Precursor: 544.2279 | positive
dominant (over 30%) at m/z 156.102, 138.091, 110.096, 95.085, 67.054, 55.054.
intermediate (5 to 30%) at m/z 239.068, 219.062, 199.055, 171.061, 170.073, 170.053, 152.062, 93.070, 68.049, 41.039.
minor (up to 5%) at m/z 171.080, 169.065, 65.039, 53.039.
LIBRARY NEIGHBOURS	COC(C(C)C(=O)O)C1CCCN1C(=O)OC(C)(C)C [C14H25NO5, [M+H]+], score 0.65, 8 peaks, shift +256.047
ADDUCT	[M+H]+
CANDIDATE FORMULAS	C28H31F6NO3 (-0.3 ppm), C23H33Cl2F2N9 (+0.4 ppm), C21H42F4NO4PS2 (-4.2 ppm); 189 CHNOPSFCl formulas within 5 ppm
FORMULA	C28H31F6NO3
FRAGMENTS	239.068 C13H10F3O+, 219.062 C13H9F2O+, 156.102 C8H14NO2+, 138.091 C8H12NO+, 110.096 C7H12N+, 95.085 C7H11+, 67.054 C5H7+, 55.054 C4H7+
GROUPS	carboxylic acid; tertiary amine; benzene ring; piperidine; pyrrolidine; trifluoromethyl
SMILES	CC(c1ccc2ccc(OC3CCC(C(F)(F)F)CC3)c(C(F)(F)F)c2c1)N1C2CCC1CC(C(=O)O)C2
NAME	Autotaxin modulator 1
INSTRUMENT	Orbitrap ID-X, MSn scans merged into one pseudo-MS2
COLLISION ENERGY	stepped or merged NCE 20/30/40/60
